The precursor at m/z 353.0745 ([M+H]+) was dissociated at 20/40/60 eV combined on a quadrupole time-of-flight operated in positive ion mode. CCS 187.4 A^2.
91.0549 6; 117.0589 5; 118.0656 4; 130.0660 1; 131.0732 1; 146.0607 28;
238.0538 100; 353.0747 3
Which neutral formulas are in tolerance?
C14H8N8O4 (+1.1 ppm), C14H16N4O3S2 (+2.4 ppm), C14H19ClF2N2S2 (+7.4 ppm); 139 CHNOPSFCl formulas within 10 ppm
What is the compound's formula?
C14H16N4O3S2
Identify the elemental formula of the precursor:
C14H17N4O3S2+
Note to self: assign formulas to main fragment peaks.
238.0538 C11H12NO3S+; 146.0607 C9H8NO+; 118.0656 C8H8N+; 117.0589 C8H7N+; 91.0549 C7H7+
How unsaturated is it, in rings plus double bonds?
9
Suggested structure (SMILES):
C1CCN(c2ccc(C(=O)Nc3nnc(C)s3)c(C)c2)S1(=O)=O
